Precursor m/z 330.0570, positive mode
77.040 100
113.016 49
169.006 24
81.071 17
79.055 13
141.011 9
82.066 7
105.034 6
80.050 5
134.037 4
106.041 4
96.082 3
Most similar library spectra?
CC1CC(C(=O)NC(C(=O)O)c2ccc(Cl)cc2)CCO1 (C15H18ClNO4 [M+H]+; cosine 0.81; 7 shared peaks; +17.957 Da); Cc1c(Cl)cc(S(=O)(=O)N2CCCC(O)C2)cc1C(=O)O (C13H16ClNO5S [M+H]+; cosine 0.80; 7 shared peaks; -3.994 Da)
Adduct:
[M+H]+
Formula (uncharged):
C14H16ClNO4S
Any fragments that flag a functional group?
105.034 = benzoyl, 77.040 = phenyl
Equivalents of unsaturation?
7
Can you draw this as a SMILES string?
C1C2CN(S(=O)(=O)c3cc(Cl)c(C)c(C(=O)O)c3)C1(C)C2
Instrument:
Bruker timsTOF Pro 2
CE:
60 eV
Collision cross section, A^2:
171.8
